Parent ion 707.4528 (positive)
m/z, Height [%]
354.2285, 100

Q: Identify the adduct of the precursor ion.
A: [2M+H]+
Q: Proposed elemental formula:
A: C20H27N5O
Q: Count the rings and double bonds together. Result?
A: 10
Q: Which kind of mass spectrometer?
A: Bruker timsTOF Pro 2
Q: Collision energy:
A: 20 eV
Q: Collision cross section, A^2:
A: 265.8
